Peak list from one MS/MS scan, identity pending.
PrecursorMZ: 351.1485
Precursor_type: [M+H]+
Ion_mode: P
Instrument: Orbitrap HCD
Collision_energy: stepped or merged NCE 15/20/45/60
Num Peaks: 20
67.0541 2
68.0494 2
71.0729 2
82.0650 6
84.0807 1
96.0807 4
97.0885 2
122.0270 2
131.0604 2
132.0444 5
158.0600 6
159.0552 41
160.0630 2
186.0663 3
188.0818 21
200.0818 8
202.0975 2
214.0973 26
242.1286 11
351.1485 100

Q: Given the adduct [M+H]+, what is the neutral mass? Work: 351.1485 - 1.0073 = 350.1412 Da.
Taking C16H22N4O3S from the 35 candidates at 5 ppm (-0.1 ppm error, RDBE 8).
Peak-by-peak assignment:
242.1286 C14H16N3O+, loss of C2H7NO2S
214.0973 C12H12N3O+, loss of C4H11NO2S
200.0818 C11H10N3O+, loss of C5H13NO2S
188.0818 C10H10N3O+, loss of C6H13NO2S
159.0552 C9H7N2O+, loss of C7H16N2O2S
96.0807 C6H10N+, loss of C10H13N3O3S
82.0650 C5H8N+, loss of C11H15N3O3S
Substructure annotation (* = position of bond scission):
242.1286 *C1CCCN(c2nc3ccccc3c(=O)n2C)C1
159.0552 *c1nc2ccccc2c(=O)n1C
82.0650 *C1CCCN(*)C1
It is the C16H22N4O3S compound drawn as CN(C1CCCN(c2nc3ccccc3c(=O)n2C)C1)S(C)(=O)=O.
Closely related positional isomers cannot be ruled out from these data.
